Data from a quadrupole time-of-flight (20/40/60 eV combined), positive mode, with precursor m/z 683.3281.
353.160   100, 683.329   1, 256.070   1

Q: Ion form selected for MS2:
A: [2M+Na]+
Q: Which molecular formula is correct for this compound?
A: C17H22N4O3
Q: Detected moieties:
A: amide; alcohol; methoxy; benzene ring
Q: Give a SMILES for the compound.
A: COc1ccc(-n2nnc(C(=O)N(C)CC(O)C3CC3)c2C)cc1
Q: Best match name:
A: N-(2-cyclopropyl-2-hydroxyethyl)-1-(4-methoxyphenyl)-N,5-dimethyl-1H-1,2,3-triazole-4-carboxamide
